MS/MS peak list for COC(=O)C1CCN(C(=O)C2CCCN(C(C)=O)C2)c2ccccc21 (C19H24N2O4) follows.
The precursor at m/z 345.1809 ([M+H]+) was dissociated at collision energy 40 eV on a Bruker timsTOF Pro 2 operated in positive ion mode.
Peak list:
strong (>30%): 84.0814 112.0762
medium (5-30%): 126.0917
weak (<5%): 132.0814 154.0871
CCS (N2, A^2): 176.3
